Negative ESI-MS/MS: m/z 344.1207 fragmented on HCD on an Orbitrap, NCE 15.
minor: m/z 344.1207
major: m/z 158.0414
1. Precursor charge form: [M-H]-
2. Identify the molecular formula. C18H17F2N3O2
3. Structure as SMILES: c1(OC(F)F)ccc(NC(=O)Nc2cn(CC)c3ccccc23)cc1
